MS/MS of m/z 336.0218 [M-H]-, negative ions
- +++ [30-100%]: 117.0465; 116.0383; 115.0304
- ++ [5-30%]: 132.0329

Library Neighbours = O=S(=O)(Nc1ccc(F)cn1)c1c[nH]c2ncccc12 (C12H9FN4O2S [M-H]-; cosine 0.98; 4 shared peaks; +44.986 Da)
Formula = C14H12ClN3O3S
Smiles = COc1ccc(NS(=O)(=O)c2c[nH]c3ncccc23)cc1Cl
Instrument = Bruker timsTOF Pro 2
Collision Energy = 60 eV
Ccs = 167.8
